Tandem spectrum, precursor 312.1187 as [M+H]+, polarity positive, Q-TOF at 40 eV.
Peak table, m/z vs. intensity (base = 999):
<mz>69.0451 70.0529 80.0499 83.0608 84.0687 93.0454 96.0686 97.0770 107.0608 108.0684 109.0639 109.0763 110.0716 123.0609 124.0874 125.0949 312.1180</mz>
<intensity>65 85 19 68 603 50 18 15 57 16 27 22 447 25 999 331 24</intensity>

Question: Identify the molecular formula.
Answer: C14H18FN3O2S
Question: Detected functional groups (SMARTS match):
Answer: sulfonamide, benzene ring, pyrazole, aryl fluoride
Question: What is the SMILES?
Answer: CCc1nn(C)cc1NS(=O)(=O)c1cc(C)c(F)c(C)c1
